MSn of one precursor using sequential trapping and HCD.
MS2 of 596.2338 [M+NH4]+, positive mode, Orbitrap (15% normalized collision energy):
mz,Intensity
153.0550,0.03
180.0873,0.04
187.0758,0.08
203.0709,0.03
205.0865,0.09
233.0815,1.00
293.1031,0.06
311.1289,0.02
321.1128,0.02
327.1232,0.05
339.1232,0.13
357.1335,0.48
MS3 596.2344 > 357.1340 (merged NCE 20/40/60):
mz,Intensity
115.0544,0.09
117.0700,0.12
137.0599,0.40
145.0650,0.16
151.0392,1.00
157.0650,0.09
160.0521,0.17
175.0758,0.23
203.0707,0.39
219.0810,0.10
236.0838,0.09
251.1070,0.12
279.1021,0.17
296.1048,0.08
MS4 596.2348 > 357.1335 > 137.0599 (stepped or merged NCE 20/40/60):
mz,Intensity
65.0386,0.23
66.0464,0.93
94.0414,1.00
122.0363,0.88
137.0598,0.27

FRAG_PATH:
C28H38NO13+ -(C8H17NO7)-> C20H21O6+ -(C12H12O4)-> C8H9O2+
formula	C28H34O13
class	Lignans, neolignans and related compounds / Lignan glycosides
np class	Shikimates and Phenylpropanoids > Lignans > Furofuranoid lignans
name	8-Hydroxypinoresinol-acetat
smiles	COc1cc(C2OCC3(OC(C)=O)C(c4ccc(OC5OC(CO)C(O)C(O)C5O)c(OC)c4)OCC23)ccc1O
main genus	Olea
